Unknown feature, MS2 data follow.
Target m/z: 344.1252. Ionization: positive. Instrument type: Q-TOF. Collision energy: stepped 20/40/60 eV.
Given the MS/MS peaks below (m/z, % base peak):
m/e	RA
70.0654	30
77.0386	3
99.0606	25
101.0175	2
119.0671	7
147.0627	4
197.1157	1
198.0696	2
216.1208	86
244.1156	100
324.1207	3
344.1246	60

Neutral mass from [M+H]+: 344.1252 - 1.0073 = 343.1179 Da.
Taking C15H19F2N3O2S from the 66 candidates at 10 ppm (+3.8 ppm error, RDBE 7).
With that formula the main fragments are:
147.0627 C7H9F2O+, loss of C8H11N3OS
119.0671 C6H9F2+, loss of C9H11N3O2S
99.0606 C6H8F+, loss of C9H12FN3O2S
77.0386 C6H5+, loss of C9H15F2N3O2S
70.0654 C4H8N+, loss of C11H12F2N2O2S; pyrrolinium (proline/pyrrolidine immonium)
Parts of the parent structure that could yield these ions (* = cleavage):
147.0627 *C(=O)C1CCC(F)(F)CC1
119.0671 *C1CCC(F)(F)CC1
70.0654 *C1CCCN1*
Formula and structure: C15H19F2N3O2S; O=C(Nc1nccs1)C1CCCN1C(=O)C1CCC(F)(F)CC1
